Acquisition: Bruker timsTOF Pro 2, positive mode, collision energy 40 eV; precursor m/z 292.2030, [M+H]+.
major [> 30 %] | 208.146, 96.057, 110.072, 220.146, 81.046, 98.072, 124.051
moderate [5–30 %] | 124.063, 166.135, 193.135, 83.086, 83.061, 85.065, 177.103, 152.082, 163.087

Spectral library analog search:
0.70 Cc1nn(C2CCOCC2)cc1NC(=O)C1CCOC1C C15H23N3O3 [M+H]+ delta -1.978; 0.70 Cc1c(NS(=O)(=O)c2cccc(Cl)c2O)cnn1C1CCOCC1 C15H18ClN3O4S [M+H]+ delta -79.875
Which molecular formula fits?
C16H25N3O2
Count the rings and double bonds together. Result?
6
Identify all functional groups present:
amide, pyrazole
Structure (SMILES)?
Cc1nn(C2CCOCC2)cc1NC(=O)CCCC1CC1
